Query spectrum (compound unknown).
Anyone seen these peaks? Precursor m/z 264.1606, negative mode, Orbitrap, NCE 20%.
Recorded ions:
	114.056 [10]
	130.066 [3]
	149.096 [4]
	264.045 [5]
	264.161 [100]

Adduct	[M-H]-
Formula	C15H23NO3
Groups	carboxylic acid, amide
Smiles	CC(C)=CC1C(C(=O)NC2CC(C(=O)O)C2)C1(C)C
